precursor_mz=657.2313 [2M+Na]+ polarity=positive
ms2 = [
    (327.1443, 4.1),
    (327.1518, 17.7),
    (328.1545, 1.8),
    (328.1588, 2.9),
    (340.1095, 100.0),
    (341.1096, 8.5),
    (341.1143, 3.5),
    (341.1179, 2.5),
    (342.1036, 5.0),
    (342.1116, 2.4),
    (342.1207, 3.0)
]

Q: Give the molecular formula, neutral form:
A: C16H19N3O2S
Q: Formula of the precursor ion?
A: C32H38N6NaO4S2+
Q: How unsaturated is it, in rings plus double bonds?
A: 9
Q: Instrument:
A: Bruker timsTOF Pro 2
Q: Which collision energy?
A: 20 eV
Q: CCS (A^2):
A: 244.1
